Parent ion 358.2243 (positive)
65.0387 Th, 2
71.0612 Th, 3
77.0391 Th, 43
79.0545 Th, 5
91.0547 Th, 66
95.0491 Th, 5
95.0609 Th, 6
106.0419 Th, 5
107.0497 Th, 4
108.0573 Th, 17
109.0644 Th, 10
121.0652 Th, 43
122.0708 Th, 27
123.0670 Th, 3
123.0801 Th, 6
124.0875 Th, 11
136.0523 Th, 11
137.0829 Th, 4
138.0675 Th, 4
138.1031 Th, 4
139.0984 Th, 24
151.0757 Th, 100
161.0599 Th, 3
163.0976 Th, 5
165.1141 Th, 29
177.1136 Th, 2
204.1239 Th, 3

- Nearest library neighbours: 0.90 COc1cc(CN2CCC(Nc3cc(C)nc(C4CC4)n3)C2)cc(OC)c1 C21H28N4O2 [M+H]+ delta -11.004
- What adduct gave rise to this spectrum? [M+H]+
- Which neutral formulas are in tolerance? C14H30F3N5S (-1.1 ppm), C10H29FN9O2P (+1.2 ppm), C19H27N5O2 (+1.5 ppm); 30 CHNOPSFCl formulas within 10 ppm
- what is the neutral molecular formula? C19H27N5O2
- Neutral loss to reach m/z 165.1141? C11H15NO2
- Elucidated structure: CN(C)c1nccc(NC2CCN(Cc3cc(OC)cc(OC)c3)C2)n1
- Instrument: Bruker timsTOF Pro 2
- Collision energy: 60 eV
- CCS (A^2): 194.0
